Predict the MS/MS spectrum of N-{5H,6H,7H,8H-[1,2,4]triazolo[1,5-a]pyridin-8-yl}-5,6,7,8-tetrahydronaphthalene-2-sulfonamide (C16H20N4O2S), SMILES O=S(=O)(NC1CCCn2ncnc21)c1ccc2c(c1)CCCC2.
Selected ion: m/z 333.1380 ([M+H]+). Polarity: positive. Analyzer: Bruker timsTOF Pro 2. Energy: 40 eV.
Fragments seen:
91.055 11 C7H7+
116.063 3 C9H8+
122.072 100 C6H8N3+
129.071 3 C10H9+
131.086 26 C10H11+
159.092 2
Collision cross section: 180.5
